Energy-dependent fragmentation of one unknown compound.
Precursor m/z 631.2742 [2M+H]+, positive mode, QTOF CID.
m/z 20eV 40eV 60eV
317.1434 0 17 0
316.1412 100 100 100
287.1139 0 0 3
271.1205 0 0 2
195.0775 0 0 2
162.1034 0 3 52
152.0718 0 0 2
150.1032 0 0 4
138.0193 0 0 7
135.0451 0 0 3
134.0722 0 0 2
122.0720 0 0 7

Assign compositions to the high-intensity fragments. 316.1412 C15H18N5O3+, 162.1034 C9H12N3+. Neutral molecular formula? C15H17N5O3. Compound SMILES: NC(=O)c1ccc(C(=O)NCc2nnc(C3CC3)n2C2CC2)o1.
